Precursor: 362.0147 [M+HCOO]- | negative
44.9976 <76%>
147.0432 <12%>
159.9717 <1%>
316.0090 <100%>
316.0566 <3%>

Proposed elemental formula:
C14H12BrN3O
Deduce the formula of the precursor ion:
C15H13BrN3O3-
Putative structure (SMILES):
Brc1ccc(CNc2cc(-c3ccco3)[nH]n2)cc1
Instrument:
Orbitrap ID-X
Energy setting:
20% (normalized)
